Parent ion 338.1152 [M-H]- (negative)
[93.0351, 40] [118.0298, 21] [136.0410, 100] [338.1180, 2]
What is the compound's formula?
C18H17N3O4
Count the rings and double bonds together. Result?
12
What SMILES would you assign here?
NC(=O)c1ccc(OCC(=O)N2c3ccccc3CC2C(N)=O)cc1
Instrument:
Bruker timsTOF Pro 2
Which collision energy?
20/40/60 eV combined
CCS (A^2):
183.7
